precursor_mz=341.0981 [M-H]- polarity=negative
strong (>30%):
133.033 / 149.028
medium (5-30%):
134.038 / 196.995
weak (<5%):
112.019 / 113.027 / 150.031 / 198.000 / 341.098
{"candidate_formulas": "C15H19FN2O4S (+1.2 ppm), C13H21F2O6P (+2.9 ppm), C13H22ClF2N2O2P (-6.3 ppm), C12H15FN6O5 (-10.0 ppm); 85 CHNOPSFCl formulas within 10 ppm", "formula": "C15H19FN2O4S", "fragments": "196.995 C8H4FNO2S-; 149.028 C5H9O3S-", "name": "4-fluoro-3-{[(2S,4S)-4-methoxy-2-(methoxymethyl)pyrrolidin-1-yl]sulfonyl}-1H-indole", "smiles": "COCC1CC(OC)CN1S(=O)(=O)c1c[nH]c2cccc(F)c12", "instrument": "Bruker timsTOF Pro 2", "collision_energy": "40 eV", "ccs": "169.6"}
